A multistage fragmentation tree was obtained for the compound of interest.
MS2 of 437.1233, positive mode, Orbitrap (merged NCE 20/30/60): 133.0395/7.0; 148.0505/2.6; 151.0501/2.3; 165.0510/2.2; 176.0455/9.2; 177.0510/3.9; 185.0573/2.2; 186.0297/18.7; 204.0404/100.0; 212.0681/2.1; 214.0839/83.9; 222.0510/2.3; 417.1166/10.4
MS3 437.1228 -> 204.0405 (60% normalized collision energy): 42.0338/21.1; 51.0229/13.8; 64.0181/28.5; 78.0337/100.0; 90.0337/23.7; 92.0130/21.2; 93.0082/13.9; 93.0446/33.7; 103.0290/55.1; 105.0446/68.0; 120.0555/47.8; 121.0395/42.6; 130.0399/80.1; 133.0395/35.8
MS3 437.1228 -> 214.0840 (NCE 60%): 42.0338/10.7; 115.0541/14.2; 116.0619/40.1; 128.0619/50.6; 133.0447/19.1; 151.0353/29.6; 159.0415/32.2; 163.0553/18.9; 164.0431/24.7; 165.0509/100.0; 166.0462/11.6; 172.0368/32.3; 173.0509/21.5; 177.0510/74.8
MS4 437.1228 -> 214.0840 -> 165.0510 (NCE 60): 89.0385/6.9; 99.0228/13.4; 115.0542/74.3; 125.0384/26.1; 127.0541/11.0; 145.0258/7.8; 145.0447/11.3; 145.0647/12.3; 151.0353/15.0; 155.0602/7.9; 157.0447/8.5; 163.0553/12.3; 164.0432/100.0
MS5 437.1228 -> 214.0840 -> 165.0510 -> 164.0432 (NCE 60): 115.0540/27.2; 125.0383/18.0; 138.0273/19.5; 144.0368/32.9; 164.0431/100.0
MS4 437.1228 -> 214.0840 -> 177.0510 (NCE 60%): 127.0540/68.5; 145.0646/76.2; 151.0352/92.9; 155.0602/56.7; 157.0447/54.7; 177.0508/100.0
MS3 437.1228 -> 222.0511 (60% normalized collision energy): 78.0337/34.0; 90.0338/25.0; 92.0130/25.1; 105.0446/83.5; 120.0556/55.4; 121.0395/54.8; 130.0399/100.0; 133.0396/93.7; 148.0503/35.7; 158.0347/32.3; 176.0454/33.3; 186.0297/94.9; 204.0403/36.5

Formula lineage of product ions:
C20H17F4N4O3+ -(C11H11F4N)-> C9H6N3O3+
C20H17F4N4O3+ -(C9H6FN3O3)-> C11H11F3N+ -(CH4FN)-> C10H7F2+ -(H)-> C10H6F2+
C20H17F4N4O3+ -(C9H6FN3O3)-> C11H11F3N+ -(FH4N)-> C11H7F2+
C20H17F4N4O3+ -(C8H10FN3O3)-> C12H7F3N+
{"adduct": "[M+H]+", "formula": "C20H16F4N4O3", "smiles": "C1(F)(c2cccc(C(F)(F)F)c2)CCN(C(=O)c2cc(C)c3c(=O)[nH]c(=O)[nH]c3n2)C1"}
